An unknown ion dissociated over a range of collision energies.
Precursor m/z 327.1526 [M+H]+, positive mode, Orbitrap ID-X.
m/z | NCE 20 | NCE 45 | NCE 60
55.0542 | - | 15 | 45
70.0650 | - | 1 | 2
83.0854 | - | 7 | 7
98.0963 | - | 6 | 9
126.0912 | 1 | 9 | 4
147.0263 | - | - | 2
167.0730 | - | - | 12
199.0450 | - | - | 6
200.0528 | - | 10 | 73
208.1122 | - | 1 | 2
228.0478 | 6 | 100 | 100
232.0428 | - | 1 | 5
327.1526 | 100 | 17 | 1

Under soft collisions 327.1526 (C19H23N2OS+) leads; under hard collisions 228.0478 (C13H10NOS+) leads.
1. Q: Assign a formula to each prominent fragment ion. 228.0478 C13H10NOS+, 200.0528 C12H10NS+, 167.0730 C12H9N+, 55.0542 C4H7+
2. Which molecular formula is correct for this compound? C19H22N2OS
3. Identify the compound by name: 1-[4-(2-CYCLOPROPYL-1,3-THIAZOL-4-YL)BENZOYL]AZEPANE
4. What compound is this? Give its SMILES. O=C(c1ccc(-c2csc(C3CC3)n2)cc1)N1CCCCCC1
